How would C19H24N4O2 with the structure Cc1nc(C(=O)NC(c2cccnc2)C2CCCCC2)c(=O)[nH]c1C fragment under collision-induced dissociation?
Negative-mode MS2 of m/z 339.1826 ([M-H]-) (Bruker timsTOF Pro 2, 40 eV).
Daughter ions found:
- over 30%: 122.0487 [C6H6N2O-] 123.0563 [C6H7N2O-] 213.0906 256.0958 [C13H12N4O2-] 339.1817 [C19H23N4O2-]
- up to 5%: 183.0105
Ion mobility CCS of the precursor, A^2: 193.2
